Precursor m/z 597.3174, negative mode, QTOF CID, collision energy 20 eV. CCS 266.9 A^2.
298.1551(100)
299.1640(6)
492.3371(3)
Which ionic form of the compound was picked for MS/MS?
[2M-H]-
What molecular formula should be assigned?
C17H21N3O2
Parent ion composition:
C34H41N6O4-
Major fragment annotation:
298.1551 C17H20N3O2-
